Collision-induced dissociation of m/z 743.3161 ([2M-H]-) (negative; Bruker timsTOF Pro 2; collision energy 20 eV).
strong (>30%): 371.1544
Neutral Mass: 372.1620
Formula: C19H24N4O2S
Precursor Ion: C38H47N8O4S2-
